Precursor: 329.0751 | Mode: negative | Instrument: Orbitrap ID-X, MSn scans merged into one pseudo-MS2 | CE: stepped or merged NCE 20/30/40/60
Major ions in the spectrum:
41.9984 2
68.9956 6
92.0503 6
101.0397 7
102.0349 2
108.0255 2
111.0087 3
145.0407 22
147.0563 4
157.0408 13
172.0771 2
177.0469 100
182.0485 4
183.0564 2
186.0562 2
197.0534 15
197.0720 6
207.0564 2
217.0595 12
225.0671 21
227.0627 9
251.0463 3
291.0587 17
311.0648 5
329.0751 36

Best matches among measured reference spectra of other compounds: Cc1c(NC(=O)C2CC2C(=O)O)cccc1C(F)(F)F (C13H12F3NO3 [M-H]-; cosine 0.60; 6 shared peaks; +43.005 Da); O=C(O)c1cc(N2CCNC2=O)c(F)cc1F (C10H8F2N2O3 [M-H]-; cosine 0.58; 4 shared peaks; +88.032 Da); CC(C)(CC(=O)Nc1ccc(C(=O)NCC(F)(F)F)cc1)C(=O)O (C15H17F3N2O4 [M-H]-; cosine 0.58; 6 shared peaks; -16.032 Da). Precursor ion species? [M-H]-. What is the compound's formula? C14H13F3N2O4. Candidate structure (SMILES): O=C(NCC(F)(F)F)c1ccccc1NC(=O)C1CC1C(=O)O.
